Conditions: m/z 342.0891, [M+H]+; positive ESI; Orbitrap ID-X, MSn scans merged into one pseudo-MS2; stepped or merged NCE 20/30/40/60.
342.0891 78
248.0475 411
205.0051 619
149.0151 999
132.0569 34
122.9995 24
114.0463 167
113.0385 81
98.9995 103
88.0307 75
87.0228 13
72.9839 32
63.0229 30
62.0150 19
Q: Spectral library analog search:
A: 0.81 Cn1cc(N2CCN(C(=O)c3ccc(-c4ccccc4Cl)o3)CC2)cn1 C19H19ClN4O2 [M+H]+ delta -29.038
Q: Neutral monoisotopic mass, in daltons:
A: 341.0819
Q: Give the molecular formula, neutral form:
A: C19H16ClNO3
Q: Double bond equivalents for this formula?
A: 12
Q: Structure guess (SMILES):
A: O=C(NCCOc1ccccc1)c1ccc(-c2ccc(Cl)cc2)o1
